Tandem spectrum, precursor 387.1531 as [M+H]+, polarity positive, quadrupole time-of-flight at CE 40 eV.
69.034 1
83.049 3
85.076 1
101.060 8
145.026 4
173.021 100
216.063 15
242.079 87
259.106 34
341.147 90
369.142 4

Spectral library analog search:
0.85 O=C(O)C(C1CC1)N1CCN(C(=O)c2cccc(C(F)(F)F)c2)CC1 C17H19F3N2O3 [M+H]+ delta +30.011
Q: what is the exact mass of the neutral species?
386.1453
Which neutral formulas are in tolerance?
C18H21F3N2O4 (+1.2 ppm), C15H28ClFN2O4S (+4.1 ppm), C18H25Cl2FN4 (+4.6 ppm), C15H21F2N6O2P (+6.9 ppm); 120 CHNOPSFCl formulas within 10 ppm
Assigned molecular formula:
C18H21F3N2O4
Calculated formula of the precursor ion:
C18H22F3N2O4+
Report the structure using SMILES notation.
CC(CC(=O)O)CC(=O)N1CCN(C(=O)c2ccc(C(F)(F)F)cc2)CC1
Structure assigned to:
3-methyl-5-oxo-5-{4-[4-(trifluoromethyl)benzoyl]piperazin-1-yl}pentanoic acid
